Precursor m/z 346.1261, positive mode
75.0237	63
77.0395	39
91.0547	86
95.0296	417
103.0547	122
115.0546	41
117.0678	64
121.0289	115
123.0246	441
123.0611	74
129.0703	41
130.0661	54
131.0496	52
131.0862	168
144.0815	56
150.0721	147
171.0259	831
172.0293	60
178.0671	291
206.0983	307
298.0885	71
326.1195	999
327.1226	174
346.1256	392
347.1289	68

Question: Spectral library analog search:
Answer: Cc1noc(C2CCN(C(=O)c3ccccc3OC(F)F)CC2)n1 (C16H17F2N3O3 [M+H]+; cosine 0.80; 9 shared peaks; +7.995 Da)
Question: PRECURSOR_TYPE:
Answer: [M+H]+
Question: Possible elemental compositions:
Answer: C13H28ClNO3S2 (-3.2 ppm), C19H17F2NO3 (+3.4 ppm), C10H23N3O8S (-5.1 ppm); 69 CHNOPSFCl formulas within 10 ppm
Question: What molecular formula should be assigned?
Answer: C19H17F2NO3
Question: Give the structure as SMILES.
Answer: O=C(c1ccccc1OC(F)F)N1CCC2(C1)OCc1ccccc12
Question: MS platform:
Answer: Bruker timsTOF Pro 2
Question: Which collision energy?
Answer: stepped 20/40/60 eV
